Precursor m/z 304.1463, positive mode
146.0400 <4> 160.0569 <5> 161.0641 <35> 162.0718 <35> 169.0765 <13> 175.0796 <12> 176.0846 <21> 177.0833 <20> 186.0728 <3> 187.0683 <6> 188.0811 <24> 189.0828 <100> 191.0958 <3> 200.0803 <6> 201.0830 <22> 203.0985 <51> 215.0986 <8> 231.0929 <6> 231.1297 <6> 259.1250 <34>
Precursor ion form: [M+H]+. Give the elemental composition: C16H18FN3O2. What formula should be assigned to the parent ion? C16H19FN3O2+. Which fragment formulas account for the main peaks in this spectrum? 259.1250 C15H16FN2O+, 203.0985 C12H12FN2+, 201.0830 C12H10FN2+, 189.0828 C11H10FN2+, 177.0833 C10H10FN2+, 169.0765 C11H9N2+, 162.0718 C10H9FN+, 161.0641 C10H8FN+. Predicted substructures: amide, alcohol, benzene ring, pyridine, piperidine, aryl fluoride. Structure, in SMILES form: Cc1cc(N2CCCC(O)(C(N)=O)C2)c2cc(F)ccc2n1. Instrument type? Bruker timsTOF Pro 2. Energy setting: 60 eV. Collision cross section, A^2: 167.0.
